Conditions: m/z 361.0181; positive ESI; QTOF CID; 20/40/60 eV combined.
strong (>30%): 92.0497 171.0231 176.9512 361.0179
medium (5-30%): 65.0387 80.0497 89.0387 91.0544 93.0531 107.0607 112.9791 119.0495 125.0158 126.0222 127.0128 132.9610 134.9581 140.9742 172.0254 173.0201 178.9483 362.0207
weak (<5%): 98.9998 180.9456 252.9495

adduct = [M+H]+
candidate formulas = C17H9FO6S (+1.2 ppm), C14H14Cl2N2O3S (+1.7 ppm), C9H5F5N4O6 (-5.8 ppm), C11H13ClF3N2O2PS (+9.0 ppm); 170 CHNOPSFCl formulas within 10 ppm
formula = C14H14Cl2N2O3S
fragments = 252.9495 C8H7Cl2O3S+, 132.9610 C5H3Cl2+, 125.0158 C7H6Cl+, 119.0495 C8H7O+, 107.0607 C6H7N2+, 92.0497 C6H6N+, 80.0497 C5H6N+
diagnostic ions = 125.0158 = chlorobenzyl
smiles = CCOc1c(S(=O)(=O)NCc2ccccn2)ccc(Cl)c1Cl
